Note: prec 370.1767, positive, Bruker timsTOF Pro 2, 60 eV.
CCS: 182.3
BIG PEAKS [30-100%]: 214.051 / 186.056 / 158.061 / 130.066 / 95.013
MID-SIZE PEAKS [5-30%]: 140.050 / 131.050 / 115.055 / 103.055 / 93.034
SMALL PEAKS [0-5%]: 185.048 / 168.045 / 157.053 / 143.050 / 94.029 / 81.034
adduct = [M+H]+
formula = C20H23N3O4
fragments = 186.056 C11H8NO2+; 130.066 C9H8N+; 95.013 C5H3O2+
smiles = C(=O)(c1cccc(NC(=O)c2ccco2)c1)N1CCCN(C(=O)CC)CC1
